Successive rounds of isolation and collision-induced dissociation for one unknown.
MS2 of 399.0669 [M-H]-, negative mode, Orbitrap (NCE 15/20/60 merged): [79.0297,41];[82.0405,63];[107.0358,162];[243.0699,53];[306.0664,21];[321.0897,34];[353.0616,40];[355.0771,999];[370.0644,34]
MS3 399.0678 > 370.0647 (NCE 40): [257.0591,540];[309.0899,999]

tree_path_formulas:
C19H16ClN4O2S- -(CHO)-> C18H15ClN4OS-
Question: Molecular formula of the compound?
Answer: C19H17ClN4O2S
Question: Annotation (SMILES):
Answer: Cc1sc2c(c1C)C(c1ccc(Cl)cc1)=NC(CC(=O)O)c1nnc(C)n1-2
